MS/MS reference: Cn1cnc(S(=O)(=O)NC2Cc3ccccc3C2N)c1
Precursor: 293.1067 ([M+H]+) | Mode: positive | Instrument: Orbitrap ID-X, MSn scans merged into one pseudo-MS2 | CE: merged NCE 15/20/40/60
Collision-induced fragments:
strong (>30%): 83.0603 103.0541 130.0651 276.0806
medium (5-30%): 42.0338 54.0337 81.0445 82.0524 95.0491 131.0729 145.0066 212.1185
